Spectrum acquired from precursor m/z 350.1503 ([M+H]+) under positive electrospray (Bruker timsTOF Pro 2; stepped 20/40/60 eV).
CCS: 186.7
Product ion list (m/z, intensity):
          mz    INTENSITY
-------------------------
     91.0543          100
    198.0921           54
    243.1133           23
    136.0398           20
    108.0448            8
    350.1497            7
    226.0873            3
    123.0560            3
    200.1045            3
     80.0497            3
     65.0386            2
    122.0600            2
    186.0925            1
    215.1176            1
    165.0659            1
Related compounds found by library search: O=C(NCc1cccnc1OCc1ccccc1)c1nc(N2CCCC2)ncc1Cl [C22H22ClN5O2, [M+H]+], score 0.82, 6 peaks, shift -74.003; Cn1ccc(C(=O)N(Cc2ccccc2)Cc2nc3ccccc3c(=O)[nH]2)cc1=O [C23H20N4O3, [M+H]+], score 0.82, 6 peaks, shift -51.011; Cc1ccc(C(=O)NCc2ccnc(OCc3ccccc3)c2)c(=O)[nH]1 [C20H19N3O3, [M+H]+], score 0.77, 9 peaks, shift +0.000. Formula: C20H19N3O3. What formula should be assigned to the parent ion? C20H20N3O3+. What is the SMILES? Cc1ccc(C(=O)NCc2cccnc2OCc2ccccc2)c(=O)[nH]1.
